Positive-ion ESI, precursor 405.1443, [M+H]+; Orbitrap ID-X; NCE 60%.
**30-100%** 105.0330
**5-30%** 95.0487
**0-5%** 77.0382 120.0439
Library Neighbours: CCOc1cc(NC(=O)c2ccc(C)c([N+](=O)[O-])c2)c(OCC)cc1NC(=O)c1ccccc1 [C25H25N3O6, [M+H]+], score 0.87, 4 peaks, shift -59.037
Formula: C23H20N2O5
Fragments: 105.0330 C7H5O+; 95.0487 C6H7O+
Diagnostic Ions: 105.0330 = benzoyl; 77.0382 = phenyl
Name: bentiromide
Smiles: O=C(O)c1ccc(NC(=O)C(Cc2ccc(O)cc2)NC(=O)c2ccccc2)cc1
